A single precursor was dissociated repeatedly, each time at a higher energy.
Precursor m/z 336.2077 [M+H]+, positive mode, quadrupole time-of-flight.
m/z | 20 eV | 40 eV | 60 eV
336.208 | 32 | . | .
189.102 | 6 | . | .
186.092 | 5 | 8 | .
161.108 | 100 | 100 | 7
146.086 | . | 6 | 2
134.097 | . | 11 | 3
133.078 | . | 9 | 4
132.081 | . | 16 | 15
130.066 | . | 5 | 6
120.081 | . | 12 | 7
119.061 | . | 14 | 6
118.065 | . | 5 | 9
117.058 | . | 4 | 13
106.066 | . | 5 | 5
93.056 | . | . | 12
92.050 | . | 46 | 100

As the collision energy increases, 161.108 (C10H13N2+) gives way to 92.050 (C6H6N+) as the dominant ion.
FRAGMENTS	161.108 C10H13N2+; 134.097 C9H12N+; 132.081 C9H10N+; 120.081 C8H10N+; 119.061 C7H7N2+; 117.058 C8H7N+; 92.050 C6H6N+
FORMULA	C21H25N3O
SMILES	CC1CCc2ccccc2N1C(=O)CN(Cc1ccccn1)C1CC1
